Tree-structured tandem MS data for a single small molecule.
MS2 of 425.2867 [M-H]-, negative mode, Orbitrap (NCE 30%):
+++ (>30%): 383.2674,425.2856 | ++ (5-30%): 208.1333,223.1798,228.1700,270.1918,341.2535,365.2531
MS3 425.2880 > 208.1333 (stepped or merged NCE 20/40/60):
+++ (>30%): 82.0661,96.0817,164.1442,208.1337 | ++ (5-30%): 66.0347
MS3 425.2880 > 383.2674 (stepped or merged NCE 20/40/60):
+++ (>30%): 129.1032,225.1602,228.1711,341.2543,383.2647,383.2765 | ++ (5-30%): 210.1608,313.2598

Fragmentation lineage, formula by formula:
C20H37N6O4- -(C8H19N5O2)-> C12H18NO2-
C20H37N6O4- -(CH2N2)-> C19H35N4O4-
1. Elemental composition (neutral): C20H38N6O4
2. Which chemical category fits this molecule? Organic acids and derivatives > Carboxylic acids and derivatives > Amino acids, peptides, and analogues
3. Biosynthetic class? Amino acids and Peptides; Small peptides; Tripeptides
4. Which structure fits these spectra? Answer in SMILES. CC(=O)NC(CC(C)C)C(=O)NC(CC(C)C)C(=O)NC(C=O)CCCN=C(N)N
5. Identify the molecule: Leupeptin
